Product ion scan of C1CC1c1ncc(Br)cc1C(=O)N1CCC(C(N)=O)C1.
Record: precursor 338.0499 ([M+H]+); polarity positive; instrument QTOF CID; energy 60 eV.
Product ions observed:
	197.975	3
	194.966	5
	145.053	20
	144.046	5
	117.058	100
	116.050	15
	90.046	19
	89.039	11
CCS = 167.8
